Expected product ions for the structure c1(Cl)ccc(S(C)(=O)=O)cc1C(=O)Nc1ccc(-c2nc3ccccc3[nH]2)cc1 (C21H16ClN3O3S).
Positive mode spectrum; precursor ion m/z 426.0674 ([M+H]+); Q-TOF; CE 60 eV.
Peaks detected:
138.9956 / 1.00; 209.0955 / 0.15; 211.0880 / 0.19; 236.0830 / 0.13; 283.1110 / 0.11; 312.1139 / 0.09; 318.0803 / 0.14; 347.0840 / 0.20
